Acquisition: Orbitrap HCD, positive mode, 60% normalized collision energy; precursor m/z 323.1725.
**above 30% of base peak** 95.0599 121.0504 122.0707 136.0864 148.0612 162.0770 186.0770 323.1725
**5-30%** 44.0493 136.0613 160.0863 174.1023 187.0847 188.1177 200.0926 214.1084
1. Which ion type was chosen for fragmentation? [M+H]+
2. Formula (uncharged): C16H18N8
3. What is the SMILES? Cc1cc(N2CC3CN(c4ncnc5nc[nH]c45)CC3C2)ncn1
4. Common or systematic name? 6-[5-(6-methylpyrimidin-4-yl)-octahydropyrrolo[3,4-c]pyrrol-2-yl]-9H-purine
